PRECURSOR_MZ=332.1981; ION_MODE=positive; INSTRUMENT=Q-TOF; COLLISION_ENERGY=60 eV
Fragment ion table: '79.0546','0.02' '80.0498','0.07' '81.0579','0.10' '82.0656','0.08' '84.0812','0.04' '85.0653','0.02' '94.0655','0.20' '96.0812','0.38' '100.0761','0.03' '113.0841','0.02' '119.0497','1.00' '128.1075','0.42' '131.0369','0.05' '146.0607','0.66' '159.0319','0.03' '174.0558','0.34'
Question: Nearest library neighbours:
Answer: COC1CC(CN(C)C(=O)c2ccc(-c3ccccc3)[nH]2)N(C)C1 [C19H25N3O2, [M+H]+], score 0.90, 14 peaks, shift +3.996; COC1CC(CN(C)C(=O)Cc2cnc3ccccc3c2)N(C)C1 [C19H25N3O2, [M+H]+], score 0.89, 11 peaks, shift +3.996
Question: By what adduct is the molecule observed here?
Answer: [M+H]+
Question: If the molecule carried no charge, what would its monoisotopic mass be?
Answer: 331.1896
Question: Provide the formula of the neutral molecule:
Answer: C18H25N3O3
Question: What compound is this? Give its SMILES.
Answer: COc1ccc2[nH]c(C(=O)N(C)CC3CC(OC)CN3C)cc2c1
